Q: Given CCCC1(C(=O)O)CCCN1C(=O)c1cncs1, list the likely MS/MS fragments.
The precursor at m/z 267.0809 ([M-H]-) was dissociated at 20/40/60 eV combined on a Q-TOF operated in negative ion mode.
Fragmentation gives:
267.0812, 12 [C12H15N2O3S-]
223.0911, 100 [C11H15N2OS-]
196.0804, 57
153.0255, 11 [C7H7NOS-]
125.0303, 6
83.9916, 42 [C3H2NS-]
